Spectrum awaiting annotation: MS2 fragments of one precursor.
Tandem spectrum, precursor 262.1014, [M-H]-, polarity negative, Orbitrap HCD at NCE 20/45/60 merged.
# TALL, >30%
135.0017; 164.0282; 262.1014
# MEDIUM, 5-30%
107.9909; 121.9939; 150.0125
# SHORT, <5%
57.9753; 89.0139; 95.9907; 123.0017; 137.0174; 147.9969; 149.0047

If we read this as [M-H]-, the neutral should be 262.1014 + 1.0073 = 263.1087 Da.
Mass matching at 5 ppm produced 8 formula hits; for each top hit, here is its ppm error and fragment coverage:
C12H19ClFNO2 -0.6 ppm, 31%
C10H15F2N3O3 +2.0 ppm, 59%
C13H17N3OS -2.1 ppm, 100%
C7H16F3N3O4 -2.3 ppm, 81%
Fragment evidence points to C13H17N3OS; deviation -2.1 ppm, 7 rings plus double bonds.
Product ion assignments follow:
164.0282 C7H6N3S-, loss of C6H10O
150.0125 C6H4N3S-, loss of C7H12O
149.0047 C6H3N3S-, loss of C7H13O
147.9969 C6H2N3S-, loss of C7H14O
137.0174 C6H5N2S-, loss of C7H11NO
135.0017 C6H3N2S-, loss of C7H13NO
It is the C13H17N3OS compound drawn as OC1(CNc2ncnc3sccc23)CCCCC1.
